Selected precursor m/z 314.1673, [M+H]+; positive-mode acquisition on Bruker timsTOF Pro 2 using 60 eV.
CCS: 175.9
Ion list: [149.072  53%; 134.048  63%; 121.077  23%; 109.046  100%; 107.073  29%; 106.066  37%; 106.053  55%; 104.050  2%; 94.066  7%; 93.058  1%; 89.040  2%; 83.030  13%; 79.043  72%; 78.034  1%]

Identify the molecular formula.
C18H20FN3O
Suggested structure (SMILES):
c1cnccc1C(C)NC(=O)N(Cc1ccccc1F)C1CC1
Record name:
3-cyclopropyl-3-[(2-fluorophenyl)methyl]-1-[1-(pyridin-4-yl)ethyl]urea
